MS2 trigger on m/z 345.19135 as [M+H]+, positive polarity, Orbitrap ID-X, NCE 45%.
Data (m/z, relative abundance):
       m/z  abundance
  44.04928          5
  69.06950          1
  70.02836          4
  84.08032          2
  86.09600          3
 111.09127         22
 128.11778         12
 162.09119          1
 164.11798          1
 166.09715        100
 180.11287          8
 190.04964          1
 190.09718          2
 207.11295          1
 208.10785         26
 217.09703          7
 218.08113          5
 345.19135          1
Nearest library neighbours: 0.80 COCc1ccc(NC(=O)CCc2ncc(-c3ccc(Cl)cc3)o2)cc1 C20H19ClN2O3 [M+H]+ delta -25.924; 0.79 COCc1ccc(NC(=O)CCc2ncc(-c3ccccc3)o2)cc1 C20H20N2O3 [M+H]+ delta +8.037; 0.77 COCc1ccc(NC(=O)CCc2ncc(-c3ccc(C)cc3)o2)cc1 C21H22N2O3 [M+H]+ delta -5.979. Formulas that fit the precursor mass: C13H25ClN8O (+0.3 ppm), C10H28N6O5S (-0.3 ppm), C18H24N4O3 (-2.2 ppm); 24 CHNOPSFCl formulas within 5 ppm. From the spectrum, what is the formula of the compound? C18H24N4O3. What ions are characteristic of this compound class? 84.08032 = tetrahydropyridinium (piperidine type). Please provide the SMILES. C1(N2CCCCC2)=NC(C(=O)Nc2ccc(OCC)cc2)CC(=O)N1.
